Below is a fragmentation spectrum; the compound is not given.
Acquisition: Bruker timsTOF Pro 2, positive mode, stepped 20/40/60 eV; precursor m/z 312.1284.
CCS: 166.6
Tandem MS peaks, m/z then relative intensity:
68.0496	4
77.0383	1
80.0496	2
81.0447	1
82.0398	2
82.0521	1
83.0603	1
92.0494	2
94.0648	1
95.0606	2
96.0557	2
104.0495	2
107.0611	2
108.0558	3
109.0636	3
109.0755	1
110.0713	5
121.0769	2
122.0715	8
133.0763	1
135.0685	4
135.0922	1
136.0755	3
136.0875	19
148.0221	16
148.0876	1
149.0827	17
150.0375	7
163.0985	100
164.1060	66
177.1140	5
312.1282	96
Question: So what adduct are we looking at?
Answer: [M+H]+
Question: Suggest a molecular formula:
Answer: C16H17N5S
Question: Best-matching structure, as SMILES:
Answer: c1ccc2sc(CN3CCn4c(nnc4C4CC4)C3)nc2c1
